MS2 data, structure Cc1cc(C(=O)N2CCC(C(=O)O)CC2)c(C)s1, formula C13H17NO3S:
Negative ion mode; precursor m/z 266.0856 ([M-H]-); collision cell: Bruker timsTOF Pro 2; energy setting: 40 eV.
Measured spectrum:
111.0274[1.00] | 188.1072[0.24] | 128.0714[0.07] | 109.0114[0.07] | 110.0193[0.05]
222.0972[0.04] | 193.0557[0.04] | 133.0667[0.03] | 96.0036[0.03] | 207.0735[0.03]
148.0779[0.02]
